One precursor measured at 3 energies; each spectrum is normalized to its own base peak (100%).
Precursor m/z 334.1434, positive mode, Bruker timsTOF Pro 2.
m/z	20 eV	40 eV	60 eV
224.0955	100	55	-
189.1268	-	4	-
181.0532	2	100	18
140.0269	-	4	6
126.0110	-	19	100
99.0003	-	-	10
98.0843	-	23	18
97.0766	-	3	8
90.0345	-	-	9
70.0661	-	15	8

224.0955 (C11H15ClN3+) is most intense at low collision energy but is overtaken by 126.0110 (C6H5ClN+) at high collision energy.
1. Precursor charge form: [M+H]+
2. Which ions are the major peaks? 224.0955 C11H15ClN3+, 181.0532 C9H10ClN2+, 126.0110 C6H5ClN+, 98.0843 C5H10N2+, 70.0661 C4H8N+
3. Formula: C16H20ClN5O
4. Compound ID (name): 4-[(3-chloropyridin-4-yl)methyl]-2-(3-cyclopropyl-1,2,4-oxadiazol-5-yl)-1-methylpiperazine
5. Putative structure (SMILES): CN1CCN(Cc2ccncc2Cl)CC1c1nc(C2CC2)no1
